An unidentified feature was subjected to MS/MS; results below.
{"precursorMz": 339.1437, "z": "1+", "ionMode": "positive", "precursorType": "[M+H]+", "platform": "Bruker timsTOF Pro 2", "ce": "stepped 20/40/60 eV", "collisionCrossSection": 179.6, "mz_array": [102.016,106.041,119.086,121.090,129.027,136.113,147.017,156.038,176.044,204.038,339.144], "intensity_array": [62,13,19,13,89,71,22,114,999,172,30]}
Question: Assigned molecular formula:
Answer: C16H17F3N4O
Question: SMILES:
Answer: c1c(C)cc(C)c(NC(=O)CNc2nccc(C(F)(F)F)n2)c1C
